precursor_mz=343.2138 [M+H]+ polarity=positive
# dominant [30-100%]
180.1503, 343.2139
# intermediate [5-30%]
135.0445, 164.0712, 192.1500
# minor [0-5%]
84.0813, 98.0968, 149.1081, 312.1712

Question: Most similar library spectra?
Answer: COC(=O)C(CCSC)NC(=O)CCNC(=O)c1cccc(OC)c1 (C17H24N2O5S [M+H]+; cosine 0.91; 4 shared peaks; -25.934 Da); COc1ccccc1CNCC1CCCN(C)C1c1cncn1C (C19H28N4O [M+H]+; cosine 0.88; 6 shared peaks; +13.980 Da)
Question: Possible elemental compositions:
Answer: C17H31N2O3P (-2.1 ppm), C19H26N4O2 (+2.8 ppm), C11H31ClN8S (-4.6 ppm), C12H31N4O5P (+9.7 ppm), C17H25F3N4 (+9.9 ppm); 33 CHNOPSFCl formulas within 10 ppm
Question: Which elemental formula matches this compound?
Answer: C19H26N4O2
Question: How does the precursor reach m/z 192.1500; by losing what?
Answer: C8H9NO2
Question: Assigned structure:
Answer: C1CCN(C)C(c2ccnn2C)C1CNCc1cccc2c1OCO2
Question: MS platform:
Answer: Bruker timsTOF Pro 2
Question: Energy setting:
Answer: 20 eV
Question: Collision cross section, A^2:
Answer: 176.7
